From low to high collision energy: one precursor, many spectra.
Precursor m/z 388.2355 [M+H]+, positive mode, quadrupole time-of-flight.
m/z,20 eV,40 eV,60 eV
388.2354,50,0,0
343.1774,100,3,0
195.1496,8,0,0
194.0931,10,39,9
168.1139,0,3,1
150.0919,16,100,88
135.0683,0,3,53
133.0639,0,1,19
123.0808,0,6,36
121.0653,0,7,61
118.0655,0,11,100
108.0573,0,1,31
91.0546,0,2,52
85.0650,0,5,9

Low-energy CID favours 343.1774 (C18H23N4O3+), whereas high-energy CID favours 118.0655 (C8H8N+).
- Major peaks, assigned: 343.1774 C18H23N4O3+, 194.0931 C9H12N3O2+, 150.0919 C9H12NO+, 135.0683 C6H7N4+, 133.0639 C9H9O+, 123.0808 C8H11O+, 121.0653 C8H9O+, 118.0655 C8H8N+
- Elemental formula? C20H29N5O3
- Elucidated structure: COc1cccc(C(CNC(=O)Nc2cnn(CC3CCCO3)c2)N(C)C)c1
